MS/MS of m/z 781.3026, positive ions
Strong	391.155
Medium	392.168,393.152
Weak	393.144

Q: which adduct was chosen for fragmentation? [2M+H]+
Give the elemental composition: C17H22N6O3S
Which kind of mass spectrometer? Bruker timsTOF Pro 2
Collision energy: 20 eV
CCS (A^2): 254.0
